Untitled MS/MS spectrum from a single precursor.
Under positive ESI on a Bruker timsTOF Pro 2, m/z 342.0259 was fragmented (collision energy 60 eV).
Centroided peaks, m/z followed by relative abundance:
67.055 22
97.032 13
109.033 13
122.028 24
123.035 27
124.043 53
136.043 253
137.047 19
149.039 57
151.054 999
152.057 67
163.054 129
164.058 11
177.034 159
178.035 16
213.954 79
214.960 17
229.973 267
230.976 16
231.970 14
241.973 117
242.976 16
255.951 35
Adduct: [M+H]+
Formula: C13H13BrFN3O2
Groups: amide; benzene ring; imidazole; aryl fluoride; aryl bromide
Smiles: O=C(Nc1nc2cc(Br)c(F)cc2[nH]1)C1CCCOC1
